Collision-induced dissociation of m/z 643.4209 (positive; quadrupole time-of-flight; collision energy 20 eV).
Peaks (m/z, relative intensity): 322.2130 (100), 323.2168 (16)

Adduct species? [2M+H]+. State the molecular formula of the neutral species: C17H27N3O3. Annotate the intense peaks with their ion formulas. 322.2130 C17H28N3O3+.
